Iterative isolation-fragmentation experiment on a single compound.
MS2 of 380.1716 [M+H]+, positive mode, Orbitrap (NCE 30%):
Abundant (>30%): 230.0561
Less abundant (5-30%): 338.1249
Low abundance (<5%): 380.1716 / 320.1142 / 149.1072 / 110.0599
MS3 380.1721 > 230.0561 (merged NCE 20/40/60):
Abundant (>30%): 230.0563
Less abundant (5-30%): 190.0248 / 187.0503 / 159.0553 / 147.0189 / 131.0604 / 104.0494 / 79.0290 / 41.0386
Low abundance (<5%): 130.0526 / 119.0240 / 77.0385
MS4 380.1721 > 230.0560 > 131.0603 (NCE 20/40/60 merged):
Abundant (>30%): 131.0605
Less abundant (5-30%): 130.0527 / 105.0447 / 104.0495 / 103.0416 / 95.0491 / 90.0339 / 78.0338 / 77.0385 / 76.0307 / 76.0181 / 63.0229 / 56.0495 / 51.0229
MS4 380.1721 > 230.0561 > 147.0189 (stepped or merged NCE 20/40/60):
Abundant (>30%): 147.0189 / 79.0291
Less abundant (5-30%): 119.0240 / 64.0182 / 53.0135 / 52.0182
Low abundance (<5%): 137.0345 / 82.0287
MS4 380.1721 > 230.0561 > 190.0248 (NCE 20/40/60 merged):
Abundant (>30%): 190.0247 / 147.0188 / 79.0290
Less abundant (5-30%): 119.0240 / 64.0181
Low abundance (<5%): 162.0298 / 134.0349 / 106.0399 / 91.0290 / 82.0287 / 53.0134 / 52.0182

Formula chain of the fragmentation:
C20H22N5O3+ -(C9H14N2)-> C11H8N3O3+ -(C3HNO3)-> C8H7N2+
C20H22N5O3+ -(C9H14N2)-> C11H8N3O3+ -(C4H5NO)-> C7H3N2O2+
C20H22N5O3+ -(C9H14N2)-> C11H8N3O3+ -(C3H4)-> C8H4N3O3+
{"formula": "C20H21N5O3", "smiles": "CC(C)N(Cc1ccccn1)C(=O)c1cnc2c(c1)c(=O)[nH]c(=O)n2C1CC1"}
